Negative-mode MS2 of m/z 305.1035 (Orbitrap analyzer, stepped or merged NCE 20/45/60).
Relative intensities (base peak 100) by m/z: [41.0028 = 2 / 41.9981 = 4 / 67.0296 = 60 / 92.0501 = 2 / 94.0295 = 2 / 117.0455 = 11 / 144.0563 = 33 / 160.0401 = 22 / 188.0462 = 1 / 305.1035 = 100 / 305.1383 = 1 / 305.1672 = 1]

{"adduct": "[M-H]-", "formula": "C17H14N4O2", "diagnostic_ions": "41.9981 = cyanate", "groups": "amide, ketone, benzene ring, pyridine, pyrazole", "smiles": "CC(=O)c1cccc(NC(=O)c2ccc(-n3cccn3)nc2)c1"}
